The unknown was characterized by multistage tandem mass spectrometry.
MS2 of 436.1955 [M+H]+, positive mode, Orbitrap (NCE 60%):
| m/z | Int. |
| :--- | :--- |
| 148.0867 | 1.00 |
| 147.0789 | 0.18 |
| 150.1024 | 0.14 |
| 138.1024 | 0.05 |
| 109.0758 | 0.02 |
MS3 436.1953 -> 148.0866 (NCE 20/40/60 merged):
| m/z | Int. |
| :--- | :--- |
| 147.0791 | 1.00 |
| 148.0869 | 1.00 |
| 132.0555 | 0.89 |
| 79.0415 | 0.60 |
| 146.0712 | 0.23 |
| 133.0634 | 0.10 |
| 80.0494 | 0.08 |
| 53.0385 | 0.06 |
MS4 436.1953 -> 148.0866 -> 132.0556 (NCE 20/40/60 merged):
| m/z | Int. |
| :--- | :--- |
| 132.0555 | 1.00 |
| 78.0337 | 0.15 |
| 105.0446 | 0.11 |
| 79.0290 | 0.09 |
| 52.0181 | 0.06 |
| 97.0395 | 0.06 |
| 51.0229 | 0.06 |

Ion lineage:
C21H25F3N5O2+ -(C13H15F3N2O2)-> C8H10N3+ -(CH4)-> C7H6N3+
- Chemical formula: C21H24F3N5O2
- Candidate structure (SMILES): C(NC(=O)C1CCC1)c1nc2c(n1C)CN(C(=O)Nc1ccc(C(F)(F)F)cc1)CC2
